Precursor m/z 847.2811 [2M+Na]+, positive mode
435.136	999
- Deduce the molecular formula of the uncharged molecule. C22H24N2O4S
- MS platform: Bruker timsTOF Pro 2
- CE: 40 eV
- Collision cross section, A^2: 283.0
